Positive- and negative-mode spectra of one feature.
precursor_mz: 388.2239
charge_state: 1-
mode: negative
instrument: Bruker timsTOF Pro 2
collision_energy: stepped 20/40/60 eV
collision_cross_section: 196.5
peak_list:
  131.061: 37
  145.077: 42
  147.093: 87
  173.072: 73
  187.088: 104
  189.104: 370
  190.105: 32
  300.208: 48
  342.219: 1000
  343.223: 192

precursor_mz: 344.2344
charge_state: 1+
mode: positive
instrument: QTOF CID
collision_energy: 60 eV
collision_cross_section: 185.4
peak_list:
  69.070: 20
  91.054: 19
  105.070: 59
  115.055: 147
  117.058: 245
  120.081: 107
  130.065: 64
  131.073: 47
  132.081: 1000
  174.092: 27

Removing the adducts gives 343.2257 from 388.2239 as [M+HCOO]-; 343.2271 from 344.2344 as [M+H]+.
Chemical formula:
C20H29N3O2
Peak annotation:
from the [M+HCOO]- precursor, 342.219 C20H28N3O2-; 189.104 C11H13N2O-; 187.088 C11H11N2O-; 173.072 C10H9N2O-; 147.093 C9H11N2-
Inferred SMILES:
CC(=O)Nc1cccc2c1CCN(C(=O)NC1CCCCCCC1)C2
